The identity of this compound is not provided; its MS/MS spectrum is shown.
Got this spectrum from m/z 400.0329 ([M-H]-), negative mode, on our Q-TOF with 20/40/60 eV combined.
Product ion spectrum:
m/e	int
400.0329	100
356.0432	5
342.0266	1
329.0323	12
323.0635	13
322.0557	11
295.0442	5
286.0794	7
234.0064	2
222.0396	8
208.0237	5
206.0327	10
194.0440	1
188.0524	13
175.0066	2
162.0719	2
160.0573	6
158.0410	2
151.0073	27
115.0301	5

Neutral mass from [M-H]-: 400.0329 + 1.0073 = 401.0402 Da.
221 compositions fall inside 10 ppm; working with C19H13ClFN3O2S (+0.2 ppm; RDBE 14).
Going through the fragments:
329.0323 C17H11ClFN2S-, loss of C2HNO2
323.0635 C18H12FN2OS-, loss of CClNO
222.0396 C11H9FNOS-, loss of C8H3ClN2O
206.0327 C10H7FN2S-, loss of C9H5ClNO2
151.0073 C7H4ClN2-, loss of C12H8FNO2S
Proposed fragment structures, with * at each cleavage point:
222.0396 *Cn1c(-c2ccc(F)cc2)c(C)sc1=O
151.0073 *Nc1ccc(C#N)c(Cl)c1
With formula C19H13ClFN3O2S, the structure that explains the spectrum is Cc1sc(=O)n(CC(=O)Nc2ccc(C#N)c(Cl)c2)c1-c1ccc(F)cc1.
